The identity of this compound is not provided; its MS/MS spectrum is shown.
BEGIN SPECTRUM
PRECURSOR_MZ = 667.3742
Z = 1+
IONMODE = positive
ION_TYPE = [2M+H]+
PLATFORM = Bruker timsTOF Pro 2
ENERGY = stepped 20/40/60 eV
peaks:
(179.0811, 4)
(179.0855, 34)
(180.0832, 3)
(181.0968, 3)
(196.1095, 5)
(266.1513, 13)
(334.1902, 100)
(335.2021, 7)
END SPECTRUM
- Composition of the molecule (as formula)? C21H23N3O
- Write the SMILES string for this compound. C(NC(=O)C(C)C)c1ccccc1-c1ccc(Cn2ccnc2)cc1
